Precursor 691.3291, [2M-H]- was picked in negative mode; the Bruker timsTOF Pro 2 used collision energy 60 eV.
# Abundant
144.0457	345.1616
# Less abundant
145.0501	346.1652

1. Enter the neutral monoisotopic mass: 346.1681
2. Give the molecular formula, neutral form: C22H22N2O2
3. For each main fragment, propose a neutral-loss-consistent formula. 345.1616 C22H21N2O2-; 144.0457 C9H6NO-
4. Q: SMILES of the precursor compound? C1CCC(NC(=O)c2cc3ccccc3c(=O)[nH]2)CC1c1ccccc1
